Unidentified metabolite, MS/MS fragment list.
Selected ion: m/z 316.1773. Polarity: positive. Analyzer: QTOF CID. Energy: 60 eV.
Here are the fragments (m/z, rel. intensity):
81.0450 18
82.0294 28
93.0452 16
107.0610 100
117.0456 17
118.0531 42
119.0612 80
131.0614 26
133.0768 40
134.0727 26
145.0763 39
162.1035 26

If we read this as [M+H]+, the neutral should be 316.1773 - 1.0073 = 315.1700 Da.
Got 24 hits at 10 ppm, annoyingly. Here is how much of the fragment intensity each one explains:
C16H21N5O2 +1.6 ppm, 100%
C13H22FN5O3 -2.0 ppm, 82%
C14H26N3O3P -3.7 ppm, 82%
C14H20F3N5 +9.3 ppm, 94%
C11H19F2N9 -9.9 ppm, 94%
Selected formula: C16H21N5O2 (error +1.6 ppm, RDBE 9).
Working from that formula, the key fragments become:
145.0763 C9H9N2+, loss of C7H13N3O2
133.0768 C8H9N2+, loss of C8H13N3O2
119.0612 C7H7N2+, loss of C9H15N3O2
118.0531 C7H6N2+, loss of C9H16N3O2
107.0610 C6H7N2+, loss of C10H15N3O2
Here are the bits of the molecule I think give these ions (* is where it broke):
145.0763 *CCC(CC*)c1ncccn1
Final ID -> COCc1nc(OC)cc(N2CCC(c3ncccn3)CC2)n1 | C16H21N5O2
